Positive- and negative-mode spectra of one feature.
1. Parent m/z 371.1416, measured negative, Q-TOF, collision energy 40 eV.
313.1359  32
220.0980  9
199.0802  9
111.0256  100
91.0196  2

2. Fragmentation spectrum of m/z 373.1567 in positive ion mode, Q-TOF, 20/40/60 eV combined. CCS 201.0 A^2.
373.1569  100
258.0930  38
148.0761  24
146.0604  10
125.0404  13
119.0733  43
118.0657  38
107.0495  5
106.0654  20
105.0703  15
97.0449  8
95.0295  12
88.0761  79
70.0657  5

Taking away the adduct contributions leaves 372.1489 from 371.1416 as [M-H]-; 372.1494 from 373.1567 as [M+H]+.
1. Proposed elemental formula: C20H21FN2O4
2. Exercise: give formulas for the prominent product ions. from the [M+H]+ precursor, 258.0930 C15H13FNO2+; 148.0761 C9H10NO+; 119.0733 C8H9N+; 106.0654 C7H8N+; 88.0761 C4H10NO+
3. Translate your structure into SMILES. O=C(COc1ccc(F)cc1)Nc1ccc(CC(=O)N2CCOCC2)cc1
